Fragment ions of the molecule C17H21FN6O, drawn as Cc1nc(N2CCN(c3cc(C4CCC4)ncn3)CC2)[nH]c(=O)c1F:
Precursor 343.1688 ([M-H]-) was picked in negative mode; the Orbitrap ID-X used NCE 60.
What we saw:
Ion m/z & Int. \\
67.0295 & 9 \\
120.0560 & 100 \\
148.0872 & 73 \\
168.0570 & 33 \\
194.0725 & 8 \\
